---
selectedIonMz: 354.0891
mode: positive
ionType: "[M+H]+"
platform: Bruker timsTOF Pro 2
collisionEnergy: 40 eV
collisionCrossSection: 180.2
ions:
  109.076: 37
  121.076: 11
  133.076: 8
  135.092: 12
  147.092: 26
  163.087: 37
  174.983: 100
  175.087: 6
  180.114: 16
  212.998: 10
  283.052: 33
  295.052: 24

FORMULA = C15H17Cl2N5O
GROUPS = amide, aniline nitrogen, pyridine, pyrrolidine, pyrazole, aryl chloride
SMILES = n1cc(C2CN(c3ncc(Cl)cc3Cl)CC2C(N)=O)c(C)n1C
